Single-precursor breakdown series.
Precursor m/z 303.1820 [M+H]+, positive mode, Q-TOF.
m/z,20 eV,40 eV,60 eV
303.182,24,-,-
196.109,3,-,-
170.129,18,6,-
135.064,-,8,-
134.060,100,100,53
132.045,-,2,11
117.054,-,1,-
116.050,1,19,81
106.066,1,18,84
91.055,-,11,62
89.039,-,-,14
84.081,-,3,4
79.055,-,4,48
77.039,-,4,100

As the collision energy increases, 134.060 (C8H8NO+) gives way to 77.039 (C6H5+) as the dominant ion.
Composition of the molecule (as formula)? C16H22N4O2
Output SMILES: CNc1ccccc1C(=O)N1CCC(N2CCNC2=O)CC1
